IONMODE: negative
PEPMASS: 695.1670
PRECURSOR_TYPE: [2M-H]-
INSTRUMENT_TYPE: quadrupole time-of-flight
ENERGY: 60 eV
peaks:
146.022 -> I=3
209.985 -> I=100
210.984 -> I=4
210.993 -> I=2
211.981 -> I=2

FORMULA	C13H15F3N4O2S
GROUPS	sulfonamide, benzene ring, aryl fluoride
SMILES	Cc1nnc(C(NS(=O)(=O)c2cc(F)c(F)c(F)c2)C(C)C)[nH]1
